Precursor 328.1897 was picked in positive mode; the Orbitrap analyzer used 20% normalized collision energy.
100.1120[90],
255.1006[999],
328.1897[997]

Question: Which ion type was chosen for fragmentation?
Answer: [M+H]+
Question: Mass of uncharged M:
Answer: 327.1826
Question: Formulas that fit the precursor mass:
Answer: C15H26ClN5O (-0.5 ppm), C13H30FN3OS2 (+3.0 ppm), C13H30NO6P (+4.1 ppm); 14 CHNOPSFCl formulas within 5 ppm
Question: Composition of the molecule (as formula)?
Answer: C15H26ClN5O
Question: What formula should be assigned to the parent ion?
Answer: C15H27ClN5O+
Question: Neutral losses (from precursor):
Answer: C4H11N (diethylamine) to 255.1006
Question: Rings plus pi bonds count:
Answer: 5
Question: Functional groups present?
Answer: tertiary amine, piperazine, aryl chloride
Question: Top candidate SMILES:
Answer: CCN(CC)CCn1ncc(N2CCN(C)CC2)c(Cl)c1=O
